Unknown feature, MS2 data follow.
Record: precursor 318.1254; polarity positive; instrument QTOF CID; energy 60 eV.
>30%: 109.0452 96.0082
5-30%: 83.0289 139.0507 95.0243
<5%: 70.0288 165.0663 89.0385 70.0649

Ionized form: [M+H]+. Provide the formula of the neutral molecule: C16H16FN3O3. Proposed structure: O=C(Cc1ccccc1F)N1CCN(C(=O)c2ccon2)CC1.
